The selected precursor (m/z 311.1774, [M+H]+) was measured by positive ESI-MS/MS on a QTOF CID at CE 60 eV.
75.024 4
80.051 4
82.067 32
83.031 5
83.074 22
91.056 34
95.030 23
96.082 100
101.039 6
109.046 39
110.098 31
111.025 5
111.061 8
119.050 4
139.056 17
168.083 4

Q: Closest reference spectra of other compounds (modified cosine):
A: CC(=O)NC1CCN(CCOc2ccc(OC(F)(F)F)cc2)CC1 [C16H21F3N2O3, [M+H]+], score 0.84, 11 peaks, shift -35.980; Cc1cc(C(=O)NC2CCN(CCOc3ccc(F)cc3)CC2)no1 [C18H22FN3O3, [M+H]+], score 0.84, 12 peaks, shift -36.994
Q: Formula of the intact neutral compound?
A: C16H23FN2O3
Q: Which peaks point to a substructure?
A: 109.046 = fluorobenzyl
Q: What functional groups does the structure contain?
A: carboxylic acid, tertiary amine, benzene ring, piperidine, aryl fluoride
Q: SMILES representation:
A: CN(CC(=O)O)C1CCN(CCOc2ccccc2F)CC1
